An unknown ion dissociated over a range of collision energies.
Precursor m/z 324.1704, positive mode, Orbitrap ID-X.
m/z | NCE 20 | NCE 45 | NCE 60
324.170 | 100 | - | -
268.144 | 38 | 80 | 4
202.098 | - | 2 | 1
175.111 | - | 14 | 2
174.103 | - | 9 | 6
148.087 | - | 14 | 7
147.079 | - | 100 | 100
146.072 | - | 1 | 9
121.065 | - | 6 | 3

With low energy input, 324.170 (C19H22N3O2+) is the prominent product ion; with high energy input, 147.079 (C8H9N3+) is.
- So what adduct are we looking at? [M+H]+
- Which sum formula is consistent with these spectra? C19H21N3O2
- Please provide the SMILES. O(CCn1c(=NC(=O)CC)n(C)c2ccccc21)c1ccccc1
- Identity: N-[1-methyl-3-(2-phenoxyethyl)-1,3-dihydro-2H-benzimidazol-2-ylidene]propanamide
